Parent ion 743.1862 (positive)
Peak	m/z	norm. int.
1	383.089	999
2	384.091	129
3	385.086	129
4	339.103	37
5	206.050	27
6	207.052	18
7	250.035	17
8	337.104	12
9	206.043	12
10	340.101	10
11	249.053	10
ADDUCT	[2M+Na]+
FORMULA	C17H17ClN4O3
RDBE	11
SMILES	O=C(NC(C(=O)O)c1ccccc1)c1nc(N2CCCC2)ncc1Cl
INSTRUMENT	Bruker timsTOF Pro 2
COLLISION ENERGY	20/40/60 eV combined
CCS	275.0
